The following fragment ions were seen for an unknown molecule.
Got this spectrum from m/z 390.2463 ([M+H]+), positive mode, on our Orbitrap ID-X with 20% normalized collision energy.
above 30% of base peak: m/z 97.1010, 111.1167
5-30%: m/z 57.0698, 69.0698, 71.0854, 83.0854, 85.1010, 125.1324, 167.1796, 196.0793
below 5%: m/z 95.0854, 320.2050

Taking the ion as [M+H]+, the neutral mass is 390.2463 - 1.0073 = 389.2390 Da.
formula_candidates=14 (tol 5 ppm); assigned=C23H35NO2S; error=+0.4 ppm; rdbe=7
Peak-by-peak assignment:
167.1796 C12H23+, loss of C11H13NO2S
111.1167 C8H15+, loss of C15H21NO2S
97.1010 C7H13+, loss of C16H23NO2S
83.0854 C6H11+, loss of C17H25NO2S
71.0854 C5H11+, loss of C18H25NO2S
Assign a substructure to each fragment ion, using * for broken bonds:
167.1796 *C1(CC(CC)CC)CCCCC1
97.1010 *CC1(*)CCCCC1
83.0854 *CC(CC)CC
71.0854 *C(CC)CC
Which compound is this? Dalcetrapib, C23H35NO2S, SMILES CCC(CC)CC1(C(=O)Nc2ccccc2SC(=O)C(C)C)CCCCC1.
